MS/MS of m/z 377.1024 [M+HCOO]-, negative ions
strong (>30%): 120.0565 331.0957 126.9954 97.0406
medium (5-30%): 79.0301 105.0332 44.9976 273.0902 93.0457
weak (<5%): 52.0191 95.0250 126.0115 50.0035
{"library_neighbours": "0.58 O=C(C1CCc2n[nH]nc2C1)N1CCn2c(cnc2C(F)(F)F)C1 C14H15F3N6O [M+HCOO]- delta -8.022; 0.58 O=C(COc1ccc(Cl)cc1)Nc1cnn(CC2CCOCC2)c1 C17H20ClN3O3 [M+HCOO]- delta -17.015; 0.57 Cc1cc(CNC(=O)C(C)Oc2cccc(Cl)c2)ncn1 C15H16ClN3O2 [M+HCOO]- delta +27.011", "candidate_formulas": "C8H19Cl2FN8O (-0.3 ppm), C16H17ClN4O2 (+0.6 ppm), C11H14F2N6O4 (-0.8 ppm), C14H21FN2O2S2 (+4.1 ppm), C16H19F3O2S (-4.8 ppm); 39 CHNOPSFCl formulas within 5 ppm", "formula": "C16H17ClN4O2", "fragments": "331.0957 C16H16ClN4O2-, 126.9954 C6H4ClO-, 120.0565 C6H6N3-", "smiles": "Cc1cc2n(CCNC(=O)COc3ccc(Cl)cc3)ccn2n1", "instrument": "Orbitrap ID-X, MSn scans merged into one pseudo-MS2", "collision_energy": "NCE 15/20/40/60 merged"}
